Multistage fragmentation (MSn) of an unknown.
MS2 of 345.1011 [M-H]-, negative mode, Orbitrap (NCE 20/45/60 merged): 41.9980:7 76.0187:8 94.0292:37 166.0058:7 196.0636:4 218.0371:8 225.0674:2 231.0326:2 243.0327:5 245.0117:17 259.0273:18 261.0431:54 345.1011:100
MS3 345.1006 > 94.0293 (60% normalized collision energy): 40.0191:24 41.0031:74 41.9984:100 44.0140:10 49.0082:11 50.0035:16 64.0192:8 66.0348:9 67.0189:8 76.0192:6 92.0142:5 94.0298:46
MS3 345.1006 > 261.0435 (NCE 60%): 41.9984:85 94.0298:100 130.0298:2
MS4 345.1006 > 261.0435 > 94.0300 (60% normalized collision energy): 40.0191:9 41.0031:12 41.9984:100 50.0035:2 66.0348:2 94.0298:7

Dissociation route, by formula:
C18H18ClN2O3- -(C13H14ClNO2)-> C5H4NO-
C18H18ClN2O3- -(C5H8O)-> C13H10ClN2O2- -(C8H6ClNO)-> C5H4NO-
{"formula": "C18H19ClN2O3", "smiles": "Cc1ccc(Cl)cc1NC(=O)c1ccc(OC2CCOCC2)nc1"}
